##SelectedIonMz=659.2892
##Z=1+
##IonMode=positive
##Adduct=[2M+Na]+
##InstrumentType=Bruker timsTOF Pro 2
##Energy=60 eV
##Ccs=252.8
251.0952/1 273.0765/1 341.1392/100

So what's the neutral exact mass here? 318.1492
What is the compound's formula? C16H19FN4O2
Degree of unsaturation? 9
